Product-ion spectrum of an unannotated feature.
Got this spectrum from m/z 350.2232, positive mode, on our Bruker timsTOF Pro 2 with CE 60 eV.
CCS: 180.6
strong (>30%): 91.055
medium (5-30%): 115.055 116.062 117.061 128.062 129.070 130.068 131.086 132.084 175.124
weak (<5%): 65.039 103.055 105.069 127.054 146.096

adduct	[M+H]+
formula	C22H27N3O
smiles	O=C(CN1CCC(Cc2ccncc2)C1)NC(c1ccccc1)C1CC1
name	N-[cyclopropyl(phenyl)methyl]-2-{3-[(pyridin-4-yl)methyl]pyrrolidin-1-yl}acetamide
